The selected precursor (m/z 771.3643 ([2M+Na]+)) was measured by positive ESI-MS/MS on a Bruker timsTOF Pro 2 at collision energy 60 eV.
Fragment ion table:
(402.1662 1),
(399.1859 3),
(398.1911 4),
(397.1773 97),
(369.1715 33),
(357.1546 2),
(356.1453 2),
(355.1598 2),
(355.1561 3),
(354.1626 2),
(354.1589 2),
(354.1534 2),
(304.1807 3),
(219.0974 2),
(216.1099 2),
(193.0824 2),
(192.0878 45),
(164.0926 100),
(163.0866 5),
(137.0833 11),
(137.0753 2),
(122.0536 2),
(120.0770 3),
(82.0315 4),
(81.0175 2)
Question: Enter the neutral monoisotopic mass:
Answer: 374.1867
Question: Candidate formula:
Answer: C18H23FN6O2
Question: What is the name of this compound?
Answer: 2-{1-[3-(4-fluorophenyl)-2-(5-methyl-1H-1,2,3,4-tetrazol-1-yl)propanoyl]piperidin-4-yl}acetamide
Question: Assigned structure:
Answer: Cc1nnnn1C(Cc1ccc(F)cc1)C(=O)N1CCC(CC(N)=O)CC1
